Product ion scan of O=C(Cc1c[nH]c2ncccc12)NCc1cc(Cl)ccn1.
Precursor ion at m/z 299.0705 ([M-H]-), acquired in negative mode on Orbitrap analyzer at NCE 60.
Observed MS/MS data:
strong (>30%): 131.062 [C8H7N2-] 129.046 [C8H5N2-] 117.046 [C7H5N2-]
medium (5-30%): 173.036 151.991 [C7H3ClNO-] 147.057 [C8H7N2O-] 116.015 [C7H2NO-] 41.998 [CNO-]
